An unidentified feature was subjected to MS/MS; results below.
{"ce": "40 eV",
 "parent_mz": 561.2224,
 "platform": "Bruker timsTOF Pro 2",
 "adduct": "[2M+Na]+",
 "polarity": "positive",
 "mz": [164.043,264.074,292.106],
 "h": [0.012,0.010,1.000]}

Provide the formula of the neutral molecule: C15H15N3O2. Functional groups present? amide, benzene ring, pyrrolidine. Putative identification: 1-{11-azatricyclo[6.2.1.0,2,7]undeca-2,4,6-trien-11-yl}-2-(5-methyl-1,3,4-oxadiazol-2-yl)ethan-1-one. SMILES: c1(C)nnc(CC(=O)N2C3CCC2c2ccccc23)o1.
